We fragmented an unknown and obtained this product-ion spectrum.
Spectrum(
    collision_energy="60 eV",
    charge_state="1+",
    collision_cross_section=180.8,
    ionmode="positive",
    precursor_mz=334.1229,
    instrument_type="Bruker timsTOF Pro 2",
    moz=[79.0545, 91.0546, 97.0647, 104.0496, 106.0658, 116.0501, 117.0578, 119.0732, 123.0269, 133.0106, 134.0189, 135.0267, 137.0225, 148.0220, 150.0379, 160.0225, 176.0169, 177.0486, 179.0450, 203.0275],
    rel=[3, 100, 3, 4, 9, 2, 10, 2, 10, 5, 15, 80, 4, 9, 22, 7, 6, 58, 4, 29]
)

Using [M+H]+, the arithmetic 334.1229 - 1.0073 gives 333.1156 Da for M.
68 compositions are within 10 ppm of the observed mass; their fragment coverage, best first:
C16H19N3O3S +2.7 ppm, 100%
C10H20N7O2PS +5.8 ppm, 100%
C14H16FN7S -4.7 ppm, 96%
C13H20FN3O4S -0.7 ppm, 89%
C11H20ClN7OS +5.3 ppm, 89%
Tied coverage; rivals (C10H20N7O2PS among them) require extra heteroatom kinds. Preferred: C16H19N3O3S, +2.7 ppm, RDBE 9.
Interpreting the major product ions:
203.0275 C10H7N2OS+, loss of C6H13NO2
177.0486 C9H9N2S+, loss of C7H11NO3
160.0225 C9H6NS+, loss of C7H14N2O3
106.0658 C7H8N+, loss of C9H12N2O3S
104.0496 C7H6N+, loss of C9H14N2O3S
Substructures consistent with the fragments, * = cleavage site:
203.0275 *C(=O)Nc1ncc(-c2ccccc2)s1
177.0486 *Nc1ncc(-c2ccccc2)s1
160.0225 *c1ncc(-c2ccccc2)s1
The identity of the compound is O=C(NCC1(O)CCOCC1)Nc1ncc(-c2ccccc2)s1, formula C16H19N3O3S.
